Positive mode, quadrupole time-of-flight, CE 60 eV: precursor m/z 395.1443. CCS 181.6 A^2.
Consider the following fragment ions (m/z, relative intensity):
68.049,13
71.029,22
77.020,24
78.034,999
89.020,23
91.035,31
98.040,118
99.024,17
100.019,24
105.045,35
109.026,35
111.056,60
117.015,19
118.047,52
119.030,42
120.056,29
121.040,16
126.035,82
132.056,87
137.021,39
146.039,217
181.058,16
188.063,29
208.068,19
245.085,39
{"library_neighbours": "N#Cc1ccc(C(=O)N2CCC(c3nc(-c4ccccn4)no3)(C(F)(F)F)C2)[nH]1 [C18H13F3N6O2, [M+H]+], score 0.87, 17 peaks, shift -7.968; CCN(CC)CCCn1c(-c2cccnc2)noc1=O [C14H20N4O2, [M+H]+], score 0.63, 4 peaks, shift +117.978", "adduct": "[M+H]+", "formula": "C17H17F3N6O2", "fragments": "245.085 C9H11F2N4O2+; 118.047 C5H6F2N+; 111.056 C5H7N2O+; 109.026 C4H4F3+; 78.034 C5H4N+", "smiles": "N#CCCCNC(=O)N1CCC(c2nc(-c3ccccn3)no2)(C(F)(F)F)C1"}
